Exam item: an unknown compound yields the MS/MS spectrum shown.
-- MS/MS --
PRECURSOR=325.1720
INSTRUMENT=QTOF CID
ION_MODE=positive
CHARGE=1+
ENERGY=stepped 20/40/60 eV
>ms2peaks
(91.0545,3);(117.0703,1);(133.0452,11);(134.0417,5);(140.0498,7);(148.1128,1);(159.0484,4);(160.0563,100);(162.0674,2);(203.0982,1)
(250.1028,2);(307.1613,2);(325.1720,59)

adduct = [M+H]+
formula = C20H21FN2O
rdbe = 11
smiles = CN(Cc1cc(F)cc2cccnc12)CC(O)Cc1ccccc1
